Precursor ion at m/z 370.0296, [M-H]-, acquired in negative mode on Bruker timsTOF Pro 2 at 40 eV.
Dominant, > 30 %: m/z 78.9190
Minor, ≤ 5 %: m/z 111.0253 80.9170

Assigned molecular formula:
C15H18BrNO5
Write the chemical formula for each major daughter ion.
78.9190 Br-
2D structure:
COCC1(NC(=O)c2cc(Br)cc(C(=O)O)c2)CCOCC1
